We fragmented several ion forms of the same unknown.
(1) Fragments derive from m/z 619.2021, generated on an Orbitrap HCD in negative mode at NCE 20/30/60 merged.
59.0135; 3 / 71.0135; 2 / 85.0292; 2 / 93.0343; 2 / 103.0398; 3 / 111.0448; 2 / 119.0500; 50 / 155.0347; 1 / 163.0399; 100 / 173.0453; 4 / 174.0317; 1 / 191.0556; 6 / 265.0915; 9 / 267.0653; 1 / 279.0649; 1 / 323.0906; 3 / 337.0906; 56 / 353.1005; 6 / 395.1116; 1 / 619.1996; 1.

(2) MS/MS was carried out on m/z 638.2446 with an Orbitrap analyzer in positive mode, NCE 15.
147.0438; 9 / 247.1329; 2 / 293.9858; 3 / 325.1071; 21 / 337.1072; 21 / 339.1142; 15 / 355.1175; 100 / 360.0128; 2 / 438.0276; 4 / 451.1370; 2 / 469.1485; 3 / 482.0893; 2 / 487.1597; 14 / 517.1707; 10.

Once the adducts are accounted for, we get 620.2094 from 619.2021 as [M-H]-; 620.2108 from 638.2446 as [M+NH4]+.
FORMULA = C30H36O14
FRAGMENTS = from the [M-H]- precursor, 353.1005 C20H17O6-; 337.0906 C16H17O8-; 265.0915 C10H17O8-; 163.0399 C9H7O3-; 119.0500 C8H7O-
SMILES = COc1cc(C2Oc3c(OC)cc(C=CC(=O)OCC4OC(OC(C)(C)C(=O)O)C(O)C(O)C4O)cc3C2CO)ccc1O
